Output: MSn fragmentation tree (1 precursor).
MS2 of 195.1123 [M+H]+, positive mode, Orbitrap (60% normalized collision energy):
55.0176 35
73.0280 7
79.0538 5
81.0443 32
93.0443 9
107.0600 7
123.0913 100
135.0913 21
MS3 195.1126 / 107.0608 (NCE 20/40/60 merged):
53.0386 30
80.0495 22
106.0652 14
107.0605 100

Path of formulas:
C10H15N2O2+, minus C4H8O2 gives C6H7N2+
{"formula": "C10H14N2O2", "smiles": "O=C(O)CCn1ncc2c1CCCC2"}
